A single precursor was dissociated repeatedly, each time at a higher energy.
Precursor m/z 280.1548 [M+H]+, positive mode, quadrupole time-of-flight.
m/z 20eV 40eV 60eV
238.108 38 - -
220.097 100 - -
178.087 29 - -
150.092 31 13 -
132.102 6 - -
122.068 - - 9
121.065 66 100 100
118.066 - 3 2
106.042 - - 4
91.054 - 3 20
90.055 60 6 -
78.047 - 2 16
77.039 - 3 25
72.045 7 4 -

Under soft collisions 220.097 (C12H14NO3+) leads; under hard collisions 121.065 (C8H9O+) leads.
Fragments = 238.108 C12H16NO4+, 220.097 C12H14NO3+, 178.087 C10H12NO2+, 150.092 C9H12NO+, 121.065 C8H9O+, 91.054 C7H7+, 90.055 C3H8NO2+, 78.047 C6H6+
Formula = C15H21NO4
Smiles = COc1ccc(CC(=O)NCCC(=O)OC(C)C)cc1
